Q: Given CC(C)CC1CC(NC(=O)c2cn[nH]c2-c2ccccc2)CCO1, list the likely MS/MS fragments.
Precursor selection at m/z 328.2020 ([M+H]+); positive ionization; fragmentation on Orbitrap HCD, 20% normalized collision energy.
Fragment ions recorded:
[56.0495, 6.3%] [C3H6N+], [81.0698, 2.8%] [C6H9+], [123.1168, 4.9%] [C9H15+], [158.1540, 7.7%] [C9H20NO+], [171.0554, 100.0%] [C10H7N2O+], [188.0819, 43.0%] [C10H10N3O+], [328.2020, 12.4%] [C19H26N3O2+]
